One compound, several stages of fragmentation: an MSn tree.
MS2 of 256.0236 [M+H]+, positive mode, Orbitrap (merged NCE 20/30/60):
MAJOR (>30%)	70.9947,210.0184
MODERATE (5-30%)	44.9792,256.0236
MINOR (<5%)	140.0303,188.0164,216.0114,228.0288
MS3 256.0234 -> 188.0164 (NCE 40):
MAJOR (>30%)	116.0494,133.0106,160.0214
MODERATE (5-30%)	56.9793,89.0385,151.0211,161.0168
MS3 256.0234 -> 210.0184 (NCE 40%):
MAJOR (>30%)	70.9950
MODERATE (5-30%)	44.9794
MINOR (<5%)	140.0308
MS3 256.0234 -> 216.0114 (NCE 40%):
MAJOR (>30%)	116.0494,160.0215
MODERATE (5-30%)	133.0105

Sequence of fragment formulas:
C11H8F2NO2S+ -(CH2F2O)-> C10H6NOS+
C11H8F2NO2S+ -(CH2O2)-> C10H6F2NS+
C11H8F2NO2S+ -(F2H2)-> C11H6NO2S+
Which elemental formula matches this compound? C11H7F2NO2S
Deduced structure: O=C(O)Cc1csc(-c2ccc(F)c(F)c2)n1
